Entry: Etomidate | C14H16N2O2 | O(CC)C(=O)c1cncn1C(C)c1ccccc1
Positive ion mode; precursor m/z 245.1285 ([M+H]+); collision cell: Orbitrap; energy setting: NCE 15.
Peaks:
```
95.0236,6.2
105.0694,9.8
113.0341,7.9
141.0653,100.0
```
